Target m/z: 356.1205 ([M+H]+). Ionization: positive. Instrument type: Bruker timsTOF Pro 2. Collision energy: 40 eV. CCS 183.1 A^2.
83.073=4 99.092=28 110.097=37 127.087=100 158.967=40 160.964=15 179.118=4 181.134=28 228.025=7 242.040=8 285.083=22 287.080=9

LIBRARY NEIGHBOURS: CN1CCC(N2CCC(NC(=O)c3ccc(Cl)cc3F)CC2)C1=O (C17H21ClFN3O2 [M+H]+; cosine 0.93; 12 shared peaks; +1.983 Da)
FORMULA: C16H22ClN3O2S
PRECURSOR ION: C16H23ClN3O2S+
FRAGMENTS: 285.083 C13H18ClN2OS+; 242.040 C11H13ClNOS+; 228.025 C10H11ClNOS+; 181.134 C10H17N2O+; 158.967 C6H4ClOS+; 127.087 C6H11N2O+; 110.097 C7H12N+; 99.092 C5H11N2+
RDBE: 7
GROUPS: amide, lactam, tertiary amine, piperidine, thiophene, aryl chloride
SMILES: Cc1csc(C(=O)NC2CCN(C3CCN(C)C3=O)CC2)c1Cl
